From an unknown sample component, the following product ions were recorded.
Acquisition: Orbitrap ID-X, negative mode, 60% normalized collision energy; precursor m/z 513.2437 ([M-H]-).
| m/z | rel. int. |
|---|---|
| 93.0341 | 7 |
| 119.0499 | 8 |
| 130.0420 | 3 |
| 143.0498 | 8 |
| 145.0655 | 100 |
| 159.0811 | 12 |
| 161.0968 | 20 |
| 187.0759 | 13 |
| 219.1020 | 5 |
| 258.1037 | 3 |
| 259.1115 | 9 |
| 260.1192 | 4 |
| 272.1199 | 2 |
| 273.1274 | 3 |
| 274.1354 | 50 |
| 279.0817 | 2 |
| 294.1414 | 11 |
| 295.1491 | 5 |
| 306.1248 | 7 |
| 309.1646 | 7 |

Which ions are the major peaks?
274.1354 C20H18O-; 187.0759 C12H11O2-; 161.0968 C11H13O-; 159.0811 C11H11O-; 145.0655 C10H9O-
m/z 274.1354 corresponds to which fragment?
C20H18O-
Molecular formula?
C33H35FO4
2D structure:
COc1ccc(F)c(-c2ccc(COc3cccc(C(CC(=O)O)C4CC4)c3)cc2C2=CCCC2(C)C)c1
